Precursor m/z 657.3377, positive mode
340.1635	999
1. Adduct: [2M+Na]+
2. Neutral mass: 317.1739
3. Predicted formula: C17H23N3O3
4. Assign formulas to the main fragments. 340.1635 C17H23N3NaO3+
5. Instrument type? Bruker timsTOF Pro 2
6. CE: 20 eV
7. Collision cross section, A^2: 240.6
